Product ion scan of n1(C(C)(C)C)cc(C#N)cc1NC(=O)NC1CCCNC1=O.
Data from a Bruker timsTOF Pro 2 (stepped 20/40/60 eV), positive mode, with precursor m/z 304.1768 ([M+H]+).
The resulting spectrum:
big peaks (above 30% of base peak): 134.036 115.087 | mid-size peaks (5-30%): 70.066 106.040 190.098 97.076 | small peaks (below 5%): 107.024 108.056 91.029 79.029
Collision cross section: 178.3
